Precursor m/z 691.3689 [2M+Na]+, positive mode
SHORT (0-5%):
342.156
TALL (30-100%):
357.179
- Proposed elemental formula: C18H26N2O4
- Fragment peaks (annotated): 357.179 C18H26N2NaO4+
- Which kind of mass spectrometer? Bruker timsTOF Pro 2
- Energy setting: stepped 20/40/60 eV
- CCS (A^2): 259.1
